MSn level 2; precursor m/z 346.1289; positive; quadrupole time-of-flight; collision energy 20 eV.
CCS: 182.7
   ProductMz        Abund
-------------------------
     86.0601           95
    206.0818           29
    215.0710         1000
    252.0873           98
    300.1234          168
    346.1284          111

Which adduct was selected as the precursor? [M+H]+
Molecular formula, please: C18H19NO6
Major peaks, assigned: 300.1234 C17H18NO4+, 252.0873 C12H14NO5+, 215.0710 C13H11O3+, 86.0601 C4H8NO+
Precursor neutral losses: CH2O2 (formic acid (or H2O + CO)) to 300.1234
Please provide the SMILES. Cc1oc(C(=O)N2CCOCC2C(=O)O)cc1COc1ccccc1
Compound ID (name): 4-[5-methyl-4-(phenoxymethyl)furan-2-carbonyl]morpholine-3-carboxylic acid
